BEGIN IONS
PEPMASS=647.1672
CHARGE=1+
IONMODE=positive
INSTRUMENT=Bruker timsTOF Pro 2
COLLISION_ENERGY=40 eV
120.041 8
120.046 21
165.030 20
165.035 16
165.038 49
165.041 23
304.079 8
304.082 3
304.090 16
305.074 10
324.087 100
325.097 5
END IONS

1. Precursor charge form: [2M+H]+
2. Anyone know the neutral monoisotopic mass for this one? 323.0792
3. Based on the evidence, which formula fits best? C16H15F2NO2S
4. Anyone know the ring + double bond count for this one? 9
5. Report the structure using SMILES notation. O=C(Nc1ccccc1OC(F)F)c1cc2c(s1)CCCC2
6. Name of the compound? N-[2-(difluoromethoxy)phenyl]-4,5,6,7-tetrahydro-1-benzothiophene-2-carboxamide
